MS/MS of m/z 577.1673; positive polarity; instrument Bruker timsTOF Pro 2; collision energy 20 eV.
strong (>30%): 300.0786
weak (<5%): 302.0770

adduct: [2M+Na]+
formula: C13H15N3O2S
precursor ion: C26H30N6NaO4S2+
